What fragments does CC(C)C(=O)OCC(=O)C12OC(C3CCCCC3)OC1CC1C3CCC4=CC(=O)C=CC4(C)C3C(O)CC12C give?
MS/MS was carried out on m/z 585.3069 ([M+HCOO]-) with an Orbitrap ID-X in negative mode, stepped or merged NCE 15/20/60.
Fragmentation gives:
| Peak m/z | int |
| --- | --- |
| 44.9976 | 0.49 |
| 87.0444 | 0.16 |
| 107.0497 | 0.07 |
| 135.0444 | 0.39 |
| 175.0757 | 0.03 |
| 323.1259 | 0.02 |
| 339.1587 | 1.00 |
| 357.1690 | 0.05 |
| 427.2109 | 0.08 |
| 585.3060 | 0.15 |
